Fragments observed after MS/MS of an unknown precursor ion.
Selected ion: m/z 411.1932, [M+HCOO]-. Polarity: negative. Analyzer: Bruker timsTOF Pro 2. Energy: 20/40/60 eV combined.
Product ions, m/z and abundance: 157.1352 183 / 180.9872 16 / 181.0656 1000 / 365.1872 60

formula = C22H26N2O3
smiles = CCN(CC(=O)NC(C)(C)C)C(=O)C1c2ccccc2Oc2ccccc21
